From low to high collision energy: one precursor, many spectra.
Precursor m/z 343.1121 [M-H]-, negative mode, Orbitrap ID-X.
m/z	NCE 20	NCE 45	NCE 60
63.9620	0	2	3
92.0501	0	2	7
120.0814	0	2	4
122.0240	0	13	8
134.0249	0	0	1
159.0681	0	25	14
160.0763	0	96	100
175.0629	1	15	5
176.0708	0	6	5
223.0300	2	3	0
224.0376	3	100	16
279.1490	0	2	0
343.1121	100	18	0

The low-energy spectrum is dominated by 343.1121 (C18H19N2O3S-), the high-energy spectrum by 160.0763 (C10H10NO-).
FRAGMENTS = 224.0376 C10H10NO3S-; 160.0763 C10H10NO-; 159.0681 C10H9NO-
FORMULA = C18H20N2O3S
SMILES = Cc1cccc(C)c1NS(=O)(=O)c1ccc(NC(=O)C2CC2)cc1
NAME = N-[4-[(2,6-dimethylphenyl)sulfamoyl]phenyl]cyclopropanecarboxamide
